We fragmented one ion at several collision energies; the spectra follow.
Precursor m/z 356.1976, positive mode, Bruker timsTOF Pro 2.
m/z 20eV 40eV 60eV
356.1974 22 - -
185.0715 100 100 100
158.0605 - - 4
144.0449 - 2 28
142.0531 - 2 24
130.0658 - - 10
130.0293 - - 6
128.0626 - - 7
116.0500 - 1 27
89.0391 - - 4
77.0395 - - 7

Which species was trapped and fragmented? [M+H]+
Composition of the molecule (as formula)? C20H25N3O3
Give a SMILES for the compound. C1COCC2(CCOCC2)CN1C(=O)c1cn(C)nc1-c1ccccc1
